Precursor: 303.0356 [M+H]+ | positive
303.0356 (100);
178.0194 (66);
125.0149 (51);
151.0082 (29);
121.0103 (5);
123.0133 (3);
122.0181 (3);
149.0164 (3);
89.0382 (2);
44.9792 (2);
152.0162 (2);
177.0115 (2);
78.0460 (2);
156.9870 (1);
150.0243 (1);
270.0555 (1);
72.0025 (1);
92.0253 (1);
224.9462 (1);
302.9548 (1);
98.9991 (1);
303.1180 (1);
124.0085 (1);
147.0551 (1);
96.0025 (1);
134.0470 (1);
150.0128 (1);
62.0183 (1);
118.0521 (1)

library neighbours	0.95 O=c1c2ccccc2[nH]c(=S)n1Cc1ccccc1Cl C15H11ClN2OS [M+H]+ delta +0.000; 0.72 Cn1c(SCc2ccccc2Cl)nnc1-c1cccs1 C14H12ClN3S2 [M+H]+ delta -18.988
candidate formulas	C8H10F4N4S2 (+0.1 ppm), C9H10ClF3N2O4 (+0.7 ppm), C8H11FO11 (-0.7 ppm), C15H11ClN2OS (+0.9 ppm), C7H9F3N4O4S (-4.4 ppm); 32 CHNOPSFCl formulas within 5 ppm
formula	C15H11ClN2OS
diagnostic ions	125.0149 = chlorobenzyl
groups	thioether; benzene ring; furan; aryl chloride
smiles	Clc1cccc(CSc2ccc(-c3ccco3)nn2)c1
instrument	Orbitrap ID-X
collision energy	NCE 20/45/60 merged
